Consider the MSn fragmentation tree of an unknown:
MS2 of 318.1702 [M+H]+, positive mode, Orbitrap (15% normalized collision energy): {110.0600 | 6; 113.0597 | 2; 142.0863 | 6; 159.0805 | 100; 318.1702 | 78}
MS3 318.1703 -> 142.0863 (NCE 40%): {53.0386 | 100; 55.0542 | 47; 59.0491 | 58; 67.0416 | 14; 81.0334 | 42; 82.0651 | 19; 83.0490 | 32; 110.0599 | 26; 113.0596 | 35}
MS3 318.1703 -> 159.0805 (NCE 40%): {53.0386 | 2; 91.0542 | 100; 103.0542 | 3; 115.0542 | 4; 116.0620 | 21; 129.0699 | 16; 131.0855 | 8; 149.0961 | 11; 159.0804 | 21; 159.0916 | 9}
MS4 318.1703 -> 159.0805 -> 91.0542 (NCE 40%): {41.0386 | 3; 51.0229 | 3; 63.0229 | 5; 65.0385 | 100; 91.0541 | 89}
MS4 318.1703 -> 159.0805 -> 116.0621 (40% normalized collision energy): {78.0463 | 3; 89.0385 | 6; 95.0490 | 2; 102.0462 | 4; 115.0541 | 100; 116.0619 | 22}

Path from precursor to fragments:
C18H24NO4+ -(C11H12O2)-> C7H12NO2+
C18H24NO4+ -(C7H13NO3)-> C11H11O+ -(C4H4O)-> C7H7+
C18H24NO4+ -(C7H13NO3)-> C11H11O+ -(C2H3O)-> C9H8+
What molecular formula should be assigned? C18H23NO4
Annotation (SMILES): COCC1(C(=O)O)CCN(C(=O)c2ccc3c(c2)CCCC3)C1
